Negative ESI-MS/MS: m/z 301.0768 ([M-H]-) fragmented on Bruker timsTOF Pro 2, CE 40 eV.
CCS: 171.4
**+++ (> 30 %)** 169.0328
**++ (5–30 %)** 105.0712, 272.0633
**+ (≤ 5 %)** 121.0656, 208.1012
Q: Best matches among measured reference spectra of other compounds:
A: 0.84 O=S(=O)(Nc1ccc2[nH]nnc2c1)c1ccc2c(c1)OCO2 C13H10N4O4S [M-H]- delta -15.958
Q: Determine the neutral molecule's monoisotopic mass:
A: 302.0837
Q: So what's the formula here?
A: C14H14N4O2S
Q: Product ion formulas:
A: 169.0328 C8H9O2S-; 105.0712 C8H9-
Q: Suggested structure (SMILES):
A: CCc1ccc(S(=O)(=O)Nc2ccc3[nH]nnc3c2)cc1
